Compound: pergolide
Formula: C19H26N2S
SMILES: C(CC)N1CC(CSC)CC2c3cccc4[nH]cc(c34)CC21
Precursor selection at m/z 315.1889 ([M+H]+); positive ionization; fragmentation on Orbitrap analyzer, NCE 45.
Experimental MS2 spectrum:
- 30-100%: 208.1122
- 5-30%: 154.0650, 167.0730, 193.0887, 180.0809, 72.0806, 315.1892, 196.1121
